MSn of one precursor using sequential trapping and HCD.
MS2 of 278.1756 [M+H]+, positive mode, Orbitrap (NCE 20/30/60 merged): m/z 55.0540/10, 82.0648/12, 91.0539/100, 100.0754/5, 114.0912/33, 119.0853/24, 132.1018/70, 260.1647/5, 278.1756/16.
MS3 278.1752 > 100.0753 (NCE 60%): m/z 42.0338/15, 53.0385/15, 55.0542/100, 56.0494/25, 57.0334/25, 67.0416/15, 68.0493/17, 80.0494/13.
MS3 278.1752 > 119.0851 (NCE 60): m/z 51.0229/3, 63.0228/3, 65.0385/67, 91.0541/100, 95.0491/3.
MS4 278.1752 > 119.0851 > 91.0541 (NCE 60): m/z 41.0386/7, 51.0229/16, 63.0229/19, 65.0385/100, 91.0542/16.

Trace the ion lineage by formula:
C16H24NO3+ -(C11H14O2)-> C5H10NO+
C16H24NO3+ -(C7H13NO3)-> C9H11+ -(C2H4)-> C7H7+
Question: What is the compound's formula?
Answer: C16H23NO3
Question: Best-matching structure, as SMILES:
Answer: CCC(C(=O)N1CC(OC)CC1CO)c1ccccc1
